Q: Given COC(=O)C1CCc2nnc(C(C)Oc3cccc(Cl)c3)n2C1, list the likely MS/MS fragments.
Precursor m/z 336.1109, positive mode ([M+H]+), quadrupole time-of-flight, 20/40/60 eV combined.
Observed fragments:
135.080   2; 148.088   15; 150.103   93; 176.083   8;
208.109   85; 209.116   100; 336.111   77
